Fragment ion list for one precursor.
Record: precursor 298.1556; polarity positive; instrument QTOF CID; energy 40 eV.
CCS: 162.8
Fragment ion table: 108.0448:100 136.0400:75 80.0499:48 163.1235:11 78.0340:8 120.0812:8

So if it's [M+H]+, the molecule itself is 298.1556 - 1.0073 = 297.1483 Da.
Of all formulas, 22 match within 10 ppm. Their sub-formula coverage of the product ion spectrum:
C14H20FN3O3 -1.8 ppm, 100%
C17H19N3O2 +2.0 ppm, 100%
C14H23N3O2S -9.3 ppm, 100%
Tied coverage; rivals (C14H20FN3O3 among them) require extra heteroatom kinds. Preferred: C17H19N3O2, +2.0 ppm, RDBE 10.
Diagnostic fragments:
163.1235 C10H15N2+, loss of C7H5NO2
136.0400 C7H6NO2+, loss of C10H14N2
108.0448 C6H6NO+, loss of C11H14N2O
80.0499 C5H6N+, loss of C12H14N2O2
78.0340 C5H4N+, loss of C12H16N2O2
Matched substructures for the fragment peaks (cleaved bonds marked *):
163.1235 *N1CCN(c2ccccc2)CC1
136.0400 *C(=O)Cn1ccccc1=O
108.0448 *Cn1ccccc1=O
Candidate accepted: O=C(Cn1ccccc1=O)N1CCN(c2ccccc2)CC1, C17H19N3O2.
